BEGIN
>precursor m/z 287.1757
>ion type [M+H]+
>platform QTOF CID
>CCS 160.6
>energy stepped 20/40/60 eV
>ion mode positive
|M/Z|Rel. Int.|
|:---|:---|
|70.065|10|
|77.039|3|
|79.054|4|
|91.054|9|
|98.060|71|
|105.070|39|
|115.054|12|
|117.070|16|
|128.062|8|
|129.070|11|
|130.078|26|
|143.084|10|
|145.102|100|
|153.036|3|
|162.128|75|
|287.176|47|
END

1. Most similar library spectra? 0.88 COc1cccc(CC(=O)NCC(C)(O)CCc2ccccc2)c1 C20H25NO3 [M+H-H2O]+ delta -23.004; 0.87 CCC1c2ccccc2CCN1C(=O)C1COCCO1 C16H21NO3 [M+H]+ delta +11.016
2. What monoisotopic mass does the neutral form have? 286.1681
3. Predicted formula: C17H22N2O2
4. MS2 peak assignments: 162.128 C11H16N+; 145.102 C11H13+; 98.060 C5H8NO+
5. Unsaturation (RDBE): 8
6. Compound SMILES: Cc1ccc(C2CCCN2C(=O)C2CCCC(=O)N2)cc1
7. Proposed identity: (6R)-6-[2-(4-methylphenyl)pyrrolidine-1-carbonyl]piperidin-2-one
